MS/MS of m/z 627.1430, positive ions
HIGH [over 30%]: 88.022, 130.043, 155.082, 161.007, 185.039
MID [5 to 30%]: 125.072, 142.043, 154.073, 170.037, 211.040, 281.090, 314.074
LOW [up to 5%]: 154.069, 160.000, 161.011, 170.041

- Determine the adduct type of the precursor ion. [2M+H]+
- Which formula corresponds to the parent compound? C11H15N5O2S2
- Fragment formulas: 314.074 C11H16N5O2S2+; 160.000 C4H6N3S2+; 155.082 C7H11N2O2+; 130.043 C4H8N3S+; 125.072 C6H9N2O+
- Structure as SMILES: CCNc1nnc(SCc2cc(=O)n(C)c(=O)n2C)s1
- Structure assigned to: 6-({[5-(ethylamino)-1,3,4-thiadiazol-2-yl]sulfanyl}methyl)-1,3-dimethyl-1,2,3,4-tetrahydropyrimidine-2,4-dione
- MS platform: Bruker timsTOF Pro 2
- Which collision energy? 60 eV
- Collision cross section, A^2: 229.4
